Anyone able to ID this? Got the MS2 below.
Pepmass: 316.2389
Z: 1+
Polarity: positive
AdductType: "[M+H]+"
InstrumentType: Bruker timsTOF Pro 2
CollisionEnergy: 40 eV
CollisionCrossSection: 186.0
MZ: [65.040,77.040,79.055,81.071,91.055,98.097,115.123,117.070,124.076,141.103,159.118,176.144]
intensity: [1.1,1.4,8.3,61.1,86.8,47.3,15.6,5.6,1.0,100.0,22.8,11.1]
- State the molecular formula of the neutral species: C19H29N3O
- Connectivity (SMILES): NC1CCCC(NC(=O)NC2CCCC(c3ccccc3)C2)C1
